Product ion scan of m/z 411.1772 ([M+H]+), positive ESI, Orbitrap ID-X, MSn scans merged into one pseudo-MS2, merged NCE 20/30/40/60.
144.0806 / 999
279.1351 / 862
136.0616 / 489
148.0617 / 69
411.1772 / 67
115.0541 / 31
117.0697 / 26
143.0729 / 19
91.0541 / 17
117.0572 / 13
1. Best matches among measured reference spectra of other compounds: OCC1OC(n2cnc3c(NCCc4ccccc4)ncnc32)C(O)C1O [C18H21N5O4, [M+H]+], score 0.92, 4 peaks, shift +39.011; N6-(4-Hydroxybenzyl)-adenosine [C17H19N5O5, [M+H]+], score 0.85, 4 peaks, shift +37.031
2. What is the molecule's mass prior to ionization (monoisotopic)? 410.1703
3. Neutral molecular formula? C20H22N6O4
4. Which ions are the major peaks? 279.1351 C15H15N6+, 148.0617 C6H6N5+, 144.0806 C10H10N+, 136.0616 C5H6N5+, 115.0541 C9H7+
5. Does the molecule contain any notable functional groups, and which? alcohol; benzene ring; indole; imidazole; pyrimidine
6. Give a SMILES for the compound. OCC1OC(n2cnc3c(NCCc4c[nH]c5ccccc45)ncnc32)C(O)C1O
7. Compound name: A2AR-agonist-1
